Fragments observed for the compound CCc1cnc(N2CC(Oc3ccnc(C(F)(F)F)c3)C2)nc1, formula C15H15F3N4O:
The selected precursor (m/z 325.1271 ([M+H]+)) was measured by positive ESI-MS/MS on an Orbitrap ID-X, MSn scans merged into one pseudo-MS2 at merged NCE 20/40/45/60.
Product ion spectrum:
<mass_to_charge>53.0385 125.0708 136.0868 147.0790 148.0868 162.1025 182.0411 325.1267</mass_to_charge>
<y>18 21 100 17 20 50 20 76</y>
<annotation>"" "" "C7H10N3+" "C8H9N3+" "C8H10N3+" "C9H12N3+" "C9H6F2NO+" "C15H16F3N4O+"</annotation>
